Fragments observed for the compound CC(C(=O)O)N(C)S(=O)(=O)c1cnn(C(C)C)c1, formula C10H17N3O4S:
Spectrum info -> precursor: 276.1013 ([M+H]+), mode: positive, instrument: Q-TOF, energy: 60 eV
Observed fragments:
138.0251, 3 (C6H6N2S+) | 138.0223, 3 (C3H8NO3S+) | 130.9918, 100 (C3H3N2O2S+) | 104.0706, 3 (C4H10NO2+) | 83.0242, 42 | 69.0454, 7 (C3H5N2+) | 68.0373, 38 (C3H4N2+) | 67.0297, 25 (C3H3N2+)
CCS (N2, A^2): 160.7
